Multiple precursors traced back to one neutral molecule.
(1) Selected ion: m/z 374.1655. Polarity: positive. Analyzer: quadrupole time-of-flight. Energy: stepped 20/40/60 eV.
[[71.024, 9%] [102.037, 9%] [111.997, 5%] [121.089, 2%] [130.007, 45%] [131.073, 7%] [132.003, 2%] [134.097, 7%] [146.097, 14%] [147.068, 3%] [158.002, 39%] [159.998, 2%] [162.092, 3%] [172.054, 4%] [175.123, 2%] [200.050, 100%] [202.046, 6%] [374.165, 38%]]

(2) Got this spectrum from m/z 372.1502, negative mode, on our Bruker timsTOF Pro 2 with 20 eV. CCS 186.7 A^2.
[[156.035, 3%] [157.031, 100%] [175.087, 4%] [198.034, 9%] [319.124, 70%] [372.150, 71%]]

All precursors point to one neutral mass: 373.1582 from 374.1655 as [M+H]+, 373.1575 from 372.1502 as [M-H]-.
1. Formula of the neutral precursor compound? C18H23N5O2S
2. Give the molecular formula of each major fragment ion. from the [M+H]+ precursor, 158.002 C4H4N3O2S+; 146.097 C10H12N+; 134.097 C9H12N+; 131.073 C9H9N+; 130.007 C3H4N3OS+
3. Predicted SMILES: CCCn1c(O)nnc1SCC(=O)N(CCC#N)c1cc(C)cc(C)c1
